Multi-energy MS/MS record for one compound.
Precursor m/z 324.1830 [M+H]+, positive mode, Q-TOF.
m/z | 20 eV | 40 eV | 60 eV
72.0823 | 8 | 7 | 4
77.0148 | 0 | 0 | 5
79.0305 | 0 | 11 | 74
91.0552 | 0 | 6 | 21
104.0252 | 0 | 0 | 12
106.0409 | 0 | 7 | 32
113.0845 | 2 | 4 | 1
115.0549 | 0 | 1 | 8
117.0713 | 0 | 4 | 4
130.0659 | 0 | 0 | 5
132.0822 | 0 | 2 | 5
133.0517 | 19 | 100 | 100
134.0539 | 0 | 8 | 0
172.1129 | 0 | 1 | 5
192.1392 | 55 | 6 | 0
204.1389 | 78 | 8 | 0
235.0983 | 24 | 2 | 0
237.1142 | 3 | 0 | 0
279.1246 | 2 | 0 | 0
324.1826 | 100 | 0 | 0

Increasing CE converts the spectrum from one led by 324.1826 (C18H22N5O+) to one led by 133.0517 (C6H5N4+).
FRAGMENTS: 235.0983 C14H11N4+, 204.1389 C13H18NO+, 192.1392 C12H18NO+, 133.0517 C6H5N4+, 106.0409 C5H4N3+, 104.0252 C5H2N3+, 91.0552 C7H7+, 79.0305 C4H3N2+
FORMULA: C18H21N5O
SMILES: CCN1CCOC(CNc2nccnc2C#N)C1c1ccccc1
